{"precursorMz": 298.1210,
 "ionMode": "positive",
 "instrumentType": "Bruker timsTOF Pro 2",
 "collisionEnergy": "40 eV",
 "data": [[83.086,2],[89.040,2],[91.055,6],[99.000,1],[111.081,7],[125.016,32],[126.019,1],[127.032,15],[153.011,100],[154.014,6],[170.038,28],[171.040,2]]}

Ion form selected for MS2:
[M+H]+
Which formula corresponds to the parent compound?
C15H20ClNO3
What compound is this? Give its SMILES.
Cc1cccc(C(=O)NC(C)(CC(=O)O)C(C)C)c1Cl
